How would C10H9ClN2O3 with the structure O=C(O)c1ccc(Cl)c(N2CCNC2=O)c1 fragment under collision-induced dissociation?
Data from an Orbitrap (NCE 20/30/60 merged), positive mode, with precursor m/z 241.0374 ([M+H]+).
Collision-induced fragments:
Ion m/z   I
===================
98.9996   6
104.0494  4
117.0573  23
118.0651  3
131.0604  3
132.0444  4
139.0058  9
139.0184  4
150.0550  3
159.0553  38
160.0632  5
177.0661  8
187.0502  24
195.0319  7
223.0266  100
241.0371  34
